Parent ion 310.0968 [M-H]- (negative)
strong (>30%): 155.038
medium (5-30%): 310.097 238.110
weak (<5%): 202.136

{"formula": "C14H18ClN3O3", "fragments": "238.110 C12H17ClN3-, 202.136 C12H16N3-, 155.038 C7H8ClN2-", "smiles": "CC(C)c1ncc(Cl)c(C(=O)N2CCCCC2C(=O)O)n1", "instrument": "Bruker timsTOF Pro 2", "collision_energy": "20 eV", "ccs": "182.0"}
